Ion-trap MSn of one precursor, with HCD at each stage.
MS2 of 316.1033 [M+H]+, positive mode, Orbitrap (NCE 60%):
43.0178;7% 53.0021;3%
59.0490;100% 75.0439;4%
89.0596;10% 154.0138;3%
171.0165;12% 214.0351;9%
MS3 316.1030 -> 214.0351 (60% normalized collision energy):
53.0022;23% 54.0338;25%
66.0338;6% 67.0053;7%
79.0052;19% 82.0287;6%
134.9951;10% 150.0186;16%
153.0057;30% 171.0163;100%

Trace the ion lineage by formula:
C13H18NO8+ -(C5H10O2)-> C8H8NO6+
Proposed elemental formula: C13H17NO8. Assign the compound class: Organoheterocyclic compounds > Pyridines and derivatives > Pyridinecarboxylic acids and derivatives. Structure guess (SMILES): COC(=O)c1c(OC)c(=O)c(C(=O)O)cn1CC(OC)OC.
